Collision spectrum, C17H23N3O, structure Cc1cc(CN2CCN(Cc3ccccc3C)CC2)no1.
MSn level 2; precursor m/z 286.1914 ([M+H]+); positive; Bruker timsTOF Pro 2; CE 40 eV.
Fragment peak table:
77.0395:71[C6H5+] 79.0551:69[C6H7+] 84.0691:46[C4H8N2+] 99.0925:47[C5H11N2+] 103.0550:58[C8H7+] 105.0706:999[C8H9+]
